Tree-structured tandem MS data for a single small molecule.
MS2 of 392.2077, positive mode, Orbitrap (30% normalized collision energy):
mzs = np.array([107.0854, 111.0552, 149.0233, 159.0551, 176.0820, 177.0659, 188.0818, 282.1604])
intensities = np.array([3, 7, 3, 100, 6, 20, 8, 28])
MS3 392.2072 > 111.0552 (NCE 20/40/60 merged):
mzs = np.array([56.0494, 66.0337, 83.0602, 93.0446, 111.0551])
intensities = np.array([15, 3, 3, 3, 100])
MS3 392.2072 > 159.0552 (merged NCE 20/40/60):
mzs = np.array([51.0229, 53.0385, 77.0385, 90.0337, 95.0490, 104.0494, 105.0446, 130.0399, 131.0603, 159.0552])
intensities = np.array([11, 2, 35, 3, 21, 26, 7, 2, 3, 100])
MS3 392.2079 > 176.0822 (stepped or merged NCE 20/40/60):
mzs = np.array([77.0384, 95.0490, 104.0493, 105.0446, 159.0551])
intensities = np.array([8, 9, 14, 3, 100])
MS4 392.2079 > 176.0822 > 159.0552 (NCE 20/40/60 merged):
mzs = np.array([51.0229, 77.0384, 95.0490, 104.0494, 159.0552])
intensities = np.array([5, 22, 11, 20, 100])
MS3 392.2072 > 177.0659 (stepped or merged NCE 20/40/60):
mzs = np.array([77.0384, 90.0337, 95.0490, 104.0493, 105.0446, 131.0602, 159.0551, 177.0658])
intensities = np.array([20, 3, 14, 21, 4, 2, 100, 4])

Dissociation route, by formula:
C22H26N5O2+ -(C17H19N3O)-> C5H7N2O+
C22H26N5O2+ -(C13H19N3O)-> C9H7N2O+
C22H26N5O2+ -(C13H16N2O)-> C9H10N3O+ -(H3N)-> C9H7N2O+
Precursor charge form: [M+H]+. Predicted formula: C22H25N5O2. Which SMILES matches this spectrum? Cc1cnc(OCC23CCCC2CN(C(=O)c2nn(C)c4ccccc24)C3)nc1. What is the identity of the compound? 3-(3a-{[(5-methylpyrimidin-2-yl)oxy]methyl}-octahydrocyclopenta[c]pyrrole-2-carbonyl)-1-methyl-1H-indazole.
